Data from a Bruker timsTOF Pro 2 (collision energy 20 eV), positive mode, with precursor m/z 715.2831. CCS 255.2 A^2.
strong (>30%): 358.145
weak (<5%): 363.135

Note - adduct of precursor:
[2M+H]+
Predicted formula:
C20H20FNO4
What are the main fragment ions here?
358.145 C20H21FNO4+
